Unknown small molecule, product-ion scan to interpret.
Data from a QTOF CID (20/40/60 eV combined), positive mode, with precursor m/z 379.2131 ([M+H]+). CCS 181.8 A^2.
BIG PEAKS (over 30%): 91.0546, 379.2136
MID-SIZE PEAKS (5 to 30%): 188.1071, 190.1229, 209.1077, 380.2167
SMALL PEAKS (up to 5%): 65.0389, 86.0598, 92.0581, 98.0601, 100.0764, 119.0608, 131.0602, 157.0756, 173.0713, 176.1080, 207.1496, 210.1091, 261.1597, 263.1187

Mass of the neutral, [M+H]+ basis: 379.2131 - 1.0073 = 378.2058 Da
At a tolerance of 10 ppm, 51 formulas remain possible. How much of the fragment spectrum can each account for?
C13H28FN8O2P +0.4 ppm, 70%
C22H26N4O2 +0.7 ppm, 73%
C12H24F2N10O2 +1.7 ppm, 73%
C20H31N2O3P -3.7 ppm, 69%
Candidate C22H26N4O2 preferred (+0.7 ppm, RDBE 12); candidates such as C12H24F2N10O2 achieve the same coverage only with more heteroatom kinds.
Top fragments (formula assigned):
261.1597 C15H21N2O2+, loss of C7H6N2
209.1077 C14H13N2+, loss of C8H14N2O2
190.1229 C12H16NO+, loss of C10H11N3O
188.1071 C12H14NO+, loss of C10H13N3O
91.0546 C7H7+, loss of C15H20N4O2; benzyl/tropylium
Give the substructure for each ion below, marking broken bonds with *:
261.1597 *CCC(=O)NCC1CN(Cc2ccccc2)CCO1
190.1229 *CC1CN(Cc2ccccc2)CCO1
188.1071 *CC1CN(Cc2ccccc2)CCO1
91.0546 *Cc1ccccc1
The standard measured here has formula C22H26N4O2 and structure O=C(CCn1cnc2ccccc21)NCC1CN(Cc2ccccc2)CCO1.
